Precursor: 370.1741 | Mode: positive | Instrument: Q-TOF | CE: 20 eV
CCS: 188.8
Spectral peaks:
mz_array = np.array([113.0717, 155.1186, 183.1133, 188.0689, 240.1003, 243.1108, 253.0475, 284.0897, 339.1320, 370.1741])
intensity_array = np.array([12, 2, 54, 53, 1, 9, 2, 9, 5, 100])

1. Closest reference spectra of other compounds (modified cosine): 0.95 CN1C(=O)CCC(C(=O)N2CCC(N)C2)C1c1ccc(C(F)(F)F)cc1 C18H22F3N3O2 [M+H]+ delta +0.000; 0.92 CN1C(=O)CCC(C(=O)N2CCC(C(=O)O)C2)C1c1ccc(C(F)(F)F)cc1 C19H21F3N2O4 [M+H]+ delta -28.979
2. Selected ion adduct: [M+H]+
3. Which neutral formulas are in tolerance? C20H26ClF2NO (-0.7 ppm), C18H22F3N3O2 (+1.1 ppm), C13H25F2N5O3S (+6.0 ppm), C14H27NO10 (+9.0 ppm); 66 CHNOPSFCl formulas within 10 ppm
4. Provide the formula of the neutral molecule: C18H22F3N3O2
5. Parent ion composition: C18H23F3N3O2+
6. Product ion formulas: 188.0689 C9H9F3N+, 183.1133 C9H15N2O2+, 113.0717 C5H9N2O+
7. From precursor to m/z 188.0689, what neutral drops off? C9H14N2O2
8. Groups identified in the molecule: amide, lactam, secondary amine, benzene ring, piperazine, trifluoromethyl
9. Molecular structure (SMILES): FC(F)(F)c1ccc(C2C(C(=O)N3CCNCC3)CCC(=O)N2C)cc1
